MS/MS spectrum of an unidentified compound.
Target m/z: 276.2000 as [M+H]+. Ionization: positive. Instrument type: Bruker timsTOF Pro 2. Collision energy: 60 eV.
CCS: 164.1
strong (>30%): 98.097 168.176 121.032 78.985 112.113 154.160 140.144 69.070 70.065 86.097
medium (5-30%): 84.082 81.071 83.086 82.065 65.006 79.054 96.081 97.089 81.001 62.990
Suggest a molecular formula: C14H29NO2S. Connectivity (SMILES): CC(C)(C)C1CCCN(CCCS(C)(=O)=O)CC1.
